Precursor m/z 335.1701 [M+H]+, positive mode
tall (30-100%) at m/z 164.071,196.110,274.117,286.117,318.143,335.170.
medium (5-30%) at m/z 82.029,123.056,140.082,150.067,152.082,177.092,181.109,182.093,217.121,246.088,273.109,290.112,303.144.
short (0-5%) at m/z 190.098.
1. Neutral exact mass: 334.1617
2. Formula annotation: C14H21F3N4O2
3. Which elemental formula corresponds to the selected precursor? C14H22F3N4O2+
4. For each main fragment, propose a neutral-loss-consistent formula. 318.143 C14H19F3N3O2+; 303.144 C13H18F3N4O+; 286.117 C13H15F3N3O+; 274.117 C12H15F3N3O+; 196.110 C9H14N3O2+; 182.093 C8H12N3O2+; 152.082 C7H10N3O+; 123.056 C6H7N2O+
5. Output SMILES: n1c(N2CCC(C(F)(F)F)C(CN)C2)cc(OC)nc1COC
6. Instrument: Bruker timsTOF Pro 2
7. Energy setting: 40 eV
8. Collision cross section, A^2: 170.4
